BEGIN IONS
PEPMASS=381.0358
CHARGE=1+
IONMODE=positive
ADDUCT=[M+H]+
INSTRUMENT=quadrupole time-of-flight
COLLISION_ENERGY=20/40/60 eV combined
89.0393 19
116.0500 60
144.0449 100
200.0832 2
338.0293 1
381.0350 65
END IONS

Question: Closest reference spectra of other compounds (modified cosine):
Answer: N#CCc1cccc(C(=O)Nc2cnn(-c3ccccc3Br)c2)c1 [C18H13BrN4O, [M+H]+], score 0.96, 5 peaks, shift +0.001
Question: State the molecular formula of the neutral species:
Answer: C18H13BrN4O
Question: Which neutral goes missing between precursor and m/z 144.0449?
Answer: C9H8BrN3
Question: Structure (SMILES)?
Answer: Cc1cc(C#N)ccc1C(=O)Nc1cnn(-c2ccccc2Br)c1
